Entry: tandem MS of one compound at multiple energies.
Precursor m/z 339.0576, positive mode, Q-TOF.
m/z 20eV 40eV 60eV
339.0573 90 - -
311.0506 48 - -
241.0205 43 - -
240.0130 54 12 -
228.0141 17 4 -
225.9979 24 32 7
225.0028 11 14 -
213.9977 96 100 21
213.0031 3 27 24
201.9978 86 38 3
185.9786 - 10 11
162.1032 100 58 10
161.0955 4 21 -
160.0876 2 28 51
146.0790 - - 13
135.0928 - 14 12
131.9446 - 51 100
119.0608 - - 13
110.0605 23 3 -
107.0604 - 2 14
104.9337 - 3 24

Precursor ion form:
[M+H]+
Q: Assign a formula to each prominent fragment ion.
240.0130 C9H11BrN3+, 228.0141 C8H11BrN3+, 225.9979 C8H9BrN3+, 225.0028 C9H10BrN2+, 213.9977 C7H9BrN3+, 213.0031 C8H10BrN2+, 201.9978 C6H9BrN3+, 185.9786 C6H7BrN2+
Based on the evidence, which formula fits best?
C12H15BrN6O
Inferred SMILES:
Cc1nc(C)c(Br)c(N2CC(n3cc(CO)nn3)C2)n1
